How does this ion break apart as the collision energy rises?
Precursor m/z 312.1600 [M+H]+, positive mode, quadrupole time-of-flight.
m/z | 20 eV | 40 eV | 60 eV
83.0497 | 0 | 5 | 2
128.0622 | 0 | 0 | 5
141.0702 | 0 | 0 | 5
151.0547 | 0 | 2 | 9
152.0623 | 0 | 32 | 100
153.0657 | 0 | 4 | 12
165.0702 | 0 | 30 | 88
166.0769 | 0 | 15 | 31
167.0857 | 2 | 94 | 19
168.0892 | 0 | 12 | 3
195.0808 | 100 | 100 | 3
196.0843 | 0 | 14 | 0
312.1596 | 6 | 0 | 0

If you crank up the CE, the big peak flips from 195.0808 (C14H11O+) to 152.0623 (C12H8+).
Fragments	195.0808 C14H11O+; 167.0857 C13H11+; 165.0702 C13H9+; 152.0623 C12H8+
Formula	C19H21NO3
Smiles	c1(C)ccccc1-c1ccccc1C(=O)NC1CCOCC1O
Name	rac-N-[(3R,4S)-3-hydroxyoxan-4-yl]-2'-methyl-[1,1'-biphenyl]-2-carboxamide
